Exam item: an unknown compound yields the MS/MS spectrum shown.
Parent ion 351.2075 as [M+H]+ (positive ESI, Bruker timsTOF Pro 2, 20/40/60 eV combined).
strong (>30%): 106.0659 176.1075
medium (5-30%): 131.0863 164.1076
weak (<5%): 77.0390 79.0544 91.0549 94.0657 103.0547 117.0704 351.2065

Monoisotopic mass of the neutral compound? 350.1994
Assign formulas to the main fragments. 176.1075 C11H14NO+, 164.1076 C10H14NO+, 131.0863 C10H11+, 106.0659 C7H8N+
Deduce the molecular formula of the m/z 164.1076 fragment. C10H14NO+
Which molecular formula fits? C22H26N2O2
Unsaturation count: 11
Elucidated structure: CC(C)C(=O)Nc1ccc(CNC(=O)C2(c3ccccc3)CCC2)cc1
